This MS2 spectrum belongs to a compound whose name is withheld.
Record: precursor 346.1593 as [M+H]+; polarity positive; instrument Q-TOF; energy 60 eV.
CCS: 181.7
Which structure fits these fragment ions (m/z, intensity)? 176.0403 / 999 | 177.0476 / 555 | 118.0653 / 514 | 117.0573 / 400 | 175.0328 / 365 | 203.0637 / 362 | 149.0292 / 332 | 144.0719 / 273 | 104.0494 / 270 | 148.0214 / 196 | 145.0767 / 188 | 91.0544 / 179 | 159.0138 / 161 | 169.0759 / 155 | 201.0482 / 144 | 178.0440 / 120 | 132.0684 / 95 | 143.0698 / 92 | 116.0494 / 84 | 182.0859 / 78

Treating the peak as [M+H]+ leaves a neutral of 346.1593 - 1.0073 = 345.1520 Da.
How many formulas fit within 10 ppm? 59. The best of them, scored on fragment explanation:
C18H23N3O2S +2.7 ppm, 99%
C10H19N9O5 +3.2 ppm, 92%
C15H21F2N3O4 +5.8 ppm, 83%
Fragment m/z 169.0759 (C11H9N2+) is derivable from C18H23N3O2S only; C10H19N9O5 lacks the atoms for it.
Given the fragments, C18H23N3O2S is the most plausible formula (+2.7 ppm; RDBE 9).
Which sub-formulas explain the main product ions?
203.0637 C11H11N2S+, loss of C7H13NO2
201.0482 C11H9N2S+, loss of C7H15NO2
178.0440 C8H8N3S+, loss of C10H16O2
177.0476 C9H9N2S+, loss of C9H15NO2
176.0403 C9H8N2S+, loss of C9H16NO2
175.0328 C9H7N2S+, loss of C9H17NO2
169.0759 C11H9N2+, loss of C7H15NO2S
159.0138 C9H5NS+, loss of C9H19N2O2
145.0767 C9H9N2+, loss of C9H15NO2S
Putative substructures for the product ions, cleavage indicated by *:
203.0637 *C(C)Sc1ncc(-c2ccccc2)n1*
201.0482 *C(C)Sc1ncc(-c2ccccc2)n1*
177.0476 *Sc1ncc(-c2ccccc2)n1*
176.0403 *Sc1ncc(-c2ccccc2)n1*
On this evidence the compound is N-methyl-2-({1-[(oxolan-2-yl)methyl]-5-phenyl-1H-imidazol-2-yl}sulfanyl)propanamide (C18H23N3O2S), SMILES C(C)(Sc1ncc(-c2ccccc2)n1CC1CCCO1)C(=O)NC.
